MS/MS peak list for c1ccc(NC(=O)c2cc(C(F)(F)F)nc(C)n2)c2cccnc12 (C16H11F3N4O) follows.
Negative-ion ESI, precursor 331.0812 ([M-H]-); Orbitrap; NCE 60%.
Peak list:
m/z 41.998 (4) "CNO-"; 50.003 (9); 68.996 (6) "CF3-"; 91.030 (8) "C5H3N2-"; 100.000 (100); 120.007 (56); 134.022 (19); 161.033 (29) "C6H4F3N2-"; 169.041 (7) "C10H5N2O-"; 179.045 (5)
